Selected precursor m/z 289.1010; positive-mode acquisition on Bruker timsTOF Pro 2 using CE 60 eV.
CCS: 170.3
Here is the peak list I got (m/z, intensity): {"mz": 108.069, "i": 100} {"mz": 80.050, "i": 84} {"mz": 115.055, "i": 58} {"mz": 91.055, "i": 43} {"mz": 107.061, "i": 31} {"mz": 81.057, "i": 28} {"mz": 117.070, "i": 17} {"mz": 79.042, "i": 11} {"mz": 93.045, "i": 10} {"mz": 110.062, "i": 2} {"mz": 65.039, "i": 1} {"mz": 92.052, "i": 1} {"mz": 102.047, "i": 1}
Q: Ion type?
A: [M+H]+
Q: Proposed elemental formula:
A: C15H16N2O2S
Q: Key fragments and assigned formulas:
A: 115.055 C9H7+; 108.069 C6H8N2+; 107.061 C6H7N2+; 91.055 C7H7+; 80.050 C5H6N+
Q: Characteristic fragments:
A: 91.055 = benzyl/tropylium
Q: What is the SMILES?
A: Cc1cnccc1NS(=O)(=O)c1ccc2c(c1)CCC2
